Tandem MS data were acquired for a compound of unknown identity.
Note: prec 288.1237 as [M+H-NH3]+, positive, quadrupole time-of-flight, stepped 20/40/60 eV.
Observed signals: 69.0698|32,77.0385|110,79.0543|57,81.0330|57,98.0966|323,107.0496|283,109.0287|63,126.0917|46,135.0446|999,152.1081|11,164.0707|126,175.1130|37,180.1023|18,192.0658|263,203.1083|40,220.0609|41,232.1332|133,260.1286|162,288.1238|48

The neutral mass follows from [M+H-NH3]+ as 288.1237 + 16.0193 = 304.1430 Da.
Formula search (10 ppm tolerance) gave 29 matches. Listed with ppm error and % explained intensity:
C16H20N2O4 +2.2 ppm, 97%
C11H21ClN6O2 +5.0 ppm, 98%
C10H21N6O3P +5.6 ppm, 98%
Candidate C16H20N2O4 preferred (+2.2 ppm, RDBE 8); candidates such as C11H21ClN6O2 achieve the same coverage only with more heteroatom kinds.
Annotated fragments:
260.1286 C15H18NO3+, loss of carbon monoxide (CO)
232.1332 C14H18NO2+, loss of C2O2
192.0658 C10H10NO3+, loss of C6H8O
164.0707 C9H10NO2+, loss of C7H8O2
135.0446 C8H7O2+, loss of C8H11NO2
109.0287 C6H5O2+, loss of C10H13NO2
107.0496 C7H7O+, loss of C9H11NO3
98.0966 C6H12N+, loss of C10H6O4
77.0385 C6H5+, loss of C10H13NO4; phenyl
Bond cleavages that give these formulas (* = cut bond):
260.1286 *CN(C(=O)C1COc2ccccc2O1)C1CCCC1
192.0658 *CN(*)C(=O)C1COc2ccccc2O1
135.0446 *C1COc2ccccc2O1
109.0287 *Oc1ccccc1O*
Conclusion: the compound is NC(=O)CN(C(=O)C1COc2ccccc2O1)C1CCCC1, formula C16H20N2O4.
